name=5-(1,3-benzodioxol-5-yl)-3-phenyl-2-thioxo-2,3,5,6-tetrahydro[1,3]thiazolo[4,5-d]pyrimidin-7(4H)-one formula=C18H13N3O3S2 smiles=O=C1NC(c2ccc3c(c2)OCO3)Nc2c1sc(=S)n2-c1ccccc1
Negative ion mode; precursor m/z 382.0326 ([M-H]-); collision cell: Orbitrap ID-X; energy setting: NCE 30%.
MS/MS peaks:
204.011 100
41.998 62
306.087 12
382.030 4
